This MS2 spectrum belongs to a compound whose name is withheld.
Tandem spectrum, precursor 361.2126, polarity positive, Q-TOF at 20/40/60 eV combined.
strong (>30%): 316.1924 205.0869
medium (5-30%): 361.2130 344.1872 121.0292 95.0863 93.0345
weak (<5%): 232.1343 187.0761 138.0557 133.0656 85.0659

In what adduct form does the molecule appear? [M+H]+. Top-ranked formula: C20H28N2O4. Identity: N-[(4-carbamoylcyclohexyl)methyl]-3-[(oxolan-2-yl)methoxy]benzamide. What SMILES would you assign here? NC(=O)C1CCC(CNC(=O)c2cccc(OCC3CCCO3)c2)CC1.
